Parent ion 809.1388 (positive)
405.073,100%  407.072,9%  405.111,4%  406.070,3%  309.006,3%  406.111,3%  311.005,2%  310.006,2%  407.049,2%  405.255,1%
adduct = [2M+H]+
formula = C18H18BrFN4O
instrument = Bruker timsTOF Pro 2
collision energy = 20 eV
ccs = 260.9
